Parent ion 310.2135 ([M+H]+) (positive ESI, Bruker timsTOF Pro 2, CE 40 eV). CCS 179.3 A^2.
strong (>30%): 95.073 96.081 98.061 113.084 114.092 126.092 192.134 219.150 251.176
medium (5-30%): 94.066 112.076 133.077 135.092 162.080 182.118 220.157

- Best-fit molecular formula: C16H27N3O3
- Resolved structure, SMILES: C1CCN(Cc2cc(C(C)(C)C)on2)C1(COC)C(=O)NC
